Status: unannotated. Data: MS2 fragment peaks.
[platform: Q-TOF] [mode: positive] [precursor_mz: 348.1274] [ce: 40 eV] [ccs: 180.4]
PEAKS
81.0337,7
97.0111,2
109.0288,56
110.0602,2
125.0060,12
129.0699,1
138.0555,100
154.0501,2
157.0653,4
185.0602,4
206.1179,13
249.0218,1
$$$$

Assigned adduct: [M+H]+. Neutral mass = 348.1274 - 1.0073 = 347.1201 Da.
Accurate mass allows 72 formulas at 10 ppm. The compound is C18H21NO4S (+2.9 ppm, 9 rings plus double bonds).
Which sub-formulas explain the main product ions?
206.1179 C12H16NO2+, loss of C6H6O2S
138.0555 C7H8NO2+, loss of C11H14O2S
125.0060 C6H5OS+, loss of C12H17NO3
109.0288 C6H5O2+, loss of C12H17NO2S
81.0337 C5H5O+, loss of C13H17NO3S
In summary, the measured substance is CN(C(=O)c1occc1CS(=O)(=O)c1ccccc1)C1CCCC1, of composition C18H21NO4S.
